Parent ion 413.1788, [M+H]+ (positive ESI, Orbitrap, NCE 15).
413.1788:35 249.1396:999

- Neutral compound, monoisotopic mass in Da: 412.1711
- Formulas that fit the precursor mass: C22H22F2N4O2 (+1.1 ppm), C26H30Cl2 (-2.3 ppm), C12H28F4N6OS2 (+3.2 ppm), C21H26F2O6 (+4.3 ppm); 70 CHNOPSFCl formulas within 5 ppm
- Deduce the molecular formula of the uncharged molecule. C22H22F2N4O2
- Which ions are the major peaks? 249.1396 C14H18FN2O+
- Known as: 2-{2-[3-(4-FLUOROPHENYL)-1,2,4-OXADIAZOL-5-YL]PIPERIDIN-1-YL}-N-[(4-FLUOROPHENYL)METHYL]ACETAMIDE
- Tentative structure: N1(CC(=O)NCc2ccc(F)cc2)CCCCC1c1nc(-c2ccc(F)cc2)no1
